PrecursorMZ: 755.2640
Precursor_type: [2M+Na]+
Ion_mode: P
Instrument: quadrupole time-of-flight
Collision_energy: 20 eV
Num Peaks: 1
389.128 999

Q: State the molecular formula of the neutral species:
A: C21H19FN2O3
Q: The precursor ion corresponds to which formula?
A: C42H38F2N4NaO6+
